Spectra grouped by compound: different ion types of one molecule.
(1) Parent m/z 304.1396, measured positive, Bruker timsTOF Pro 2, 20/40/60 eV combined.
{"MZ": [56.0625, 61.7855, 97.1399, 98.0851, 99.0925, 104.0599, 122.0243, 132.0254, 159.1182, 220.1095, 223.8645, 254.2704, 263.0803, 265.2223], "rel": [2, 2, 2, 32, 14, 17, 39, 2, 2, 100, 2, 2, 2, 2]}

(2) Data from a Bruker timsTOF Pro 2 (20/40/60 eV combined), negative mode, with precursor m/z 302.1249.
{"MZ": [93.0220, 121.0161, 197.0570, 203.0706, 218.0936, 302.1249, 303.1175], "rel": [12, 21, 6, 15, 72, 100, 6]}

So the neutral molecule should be 303.1323 from 304.1396 as [M+H]+; 303.1322 from 302.1249 as [M-H]-.
FORMULA	C14H17N5O3
FRAGMENTS	from the [M-H]- precursor, 218.0936 C11H12N3O2-
SMILES	Cc1noc(C2CN(C(=O)c3ccc(O)nc3)CCN2C)n1
